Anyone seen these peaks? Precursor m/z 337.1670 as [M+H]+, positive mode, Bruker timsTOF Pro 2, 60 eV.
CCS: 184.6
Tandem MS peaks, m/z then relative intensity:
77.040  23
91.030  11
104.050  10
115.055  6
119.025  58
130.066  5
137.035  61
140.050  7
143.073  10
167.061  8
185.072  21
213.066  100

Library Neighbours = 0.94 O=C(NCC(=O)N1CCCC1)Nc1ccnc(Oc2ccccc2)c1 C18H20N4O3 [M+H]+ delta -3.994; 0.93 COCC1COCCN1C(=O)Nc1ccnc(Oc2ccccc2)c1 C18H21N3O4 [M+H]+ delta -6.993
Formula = C19H20N4O2
Rdbe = 12
Groups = nitrile, urea, benzene ring, pyridine, piperidine
Name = 4-(cyanomethyl)-N-(2-phenoxypyridin-4-yl)piperidine-1-carboxamide
Smiles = c1ccc(Oc2cc(NC(=O)N3CCC(CC#N)CC3)ccn2)cc1
